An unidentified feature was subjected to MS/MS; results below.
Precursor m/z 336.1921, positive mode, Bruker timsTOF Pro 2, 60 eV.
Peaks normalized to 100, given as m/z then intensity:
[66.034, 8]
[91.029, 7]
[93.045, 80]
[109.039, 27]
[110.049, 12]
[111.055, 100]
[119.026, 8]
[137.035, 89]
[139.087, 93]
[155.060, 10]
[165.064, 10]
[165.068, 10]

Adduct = [M+H]+
Formula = C17H25N3O4
Groups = urea; pyridine
Smiles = CCn1cccc(NC(=O)NC2CCOC3(CCOCC3)C2)c1=O
